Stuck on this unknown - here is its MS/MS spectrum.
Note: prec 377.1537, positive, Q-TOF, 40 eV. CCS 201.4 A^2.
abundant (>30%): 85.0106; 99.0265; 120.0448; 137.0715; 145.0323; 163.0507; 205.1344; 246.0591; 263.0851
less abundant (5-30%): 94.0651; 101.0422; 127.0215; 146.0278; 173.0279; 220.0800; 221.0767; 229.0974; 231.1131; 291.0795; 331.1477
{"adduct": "[M+H]+", "formula": "C19H24N2O4S", "smiles": "O=C(CC1(C(=O)O)CCSC1)Nc1ccc(C(=O)NC2CCCC2)cc1", "name": "3-({[4-(cyclopentylcarbamoyl)phenyl]carbamoyl}methyl)thiolane-3-carboxylic acid"}
